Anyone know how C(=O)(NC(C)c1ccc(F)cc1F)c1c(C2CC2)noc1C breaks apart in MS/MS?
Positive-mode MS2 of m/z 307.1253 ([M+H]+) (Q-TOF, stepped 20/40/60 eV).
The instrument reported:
{"ions": [
  {"x": 75.024, "h": 47},
  {"x": 95.030, "h": 27},
  {"x": 101.039, "h": 337},
  {"x": 108.045, "h": 202},
  {"x": 121.046, "h": 264},
  {"x": 129.046, "h": 30},
  {"x": 141.052, "h": 999},
  {"x": 150.056, "h": 73},
  {"x": 167.083, "h": 168},
  {"x": 307.127, "h": 38}
]}
CCS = 167.6
